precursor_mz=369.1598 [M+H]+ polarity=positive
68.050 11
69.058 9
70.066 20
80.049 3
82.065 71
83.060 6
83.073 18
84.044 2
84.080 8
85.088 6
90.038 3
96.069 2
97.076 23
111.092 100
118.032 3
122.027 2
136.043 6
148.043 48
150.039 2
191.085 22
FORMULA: C16H24N4O4S
RDBE: 7
SMILES: CNC(=O)c1cccc(NC(=O)CN2CCCN(S(C)(=O)=O)CC2)c1
INSTRUMENT: Bruker timsTOF Pro 2
COLLISION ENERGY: 60 eV
CCS: 187.9
